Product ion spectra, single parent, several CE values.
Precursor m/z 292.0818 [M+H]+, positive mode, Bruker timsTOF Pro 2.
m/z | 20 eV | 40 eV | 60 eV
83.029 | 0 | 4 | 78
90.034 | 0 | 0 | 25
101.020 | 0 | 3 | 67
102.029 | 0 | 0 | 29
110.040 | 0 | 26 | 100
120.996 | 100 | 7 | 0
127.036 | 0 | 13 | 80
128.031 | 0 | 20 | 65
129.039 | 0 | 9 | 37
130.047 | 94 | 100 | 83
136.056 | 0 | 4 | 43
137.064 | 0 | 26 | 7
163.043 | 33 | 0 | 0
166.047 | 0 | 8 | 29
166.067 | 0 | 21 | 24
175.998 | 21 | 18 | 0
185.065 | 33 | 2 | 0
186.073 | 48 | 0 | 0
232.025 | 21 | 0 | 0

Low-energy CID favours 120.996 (C3H5O3S+), whereas high-energy CID favours 110.040 (C6H5FN+).
1. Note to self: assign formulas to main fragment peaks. 232.025 C9H8F2NO2S+; 186.073 C9H10F2NO+; 166.047 C9H6F2N+; 163.043 C6H11O3S+; 137.064 C5H13O2S+; 130.047 C6H6F2N+; 128.031 C6H4F2N+; 120.996 C3H5O3S+
2. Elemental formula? C12H15F2NO3S
3. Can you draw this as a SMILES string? CC(C)S(=O)(=O)C(C)C(=O)Nc1cc(F)ccc1F
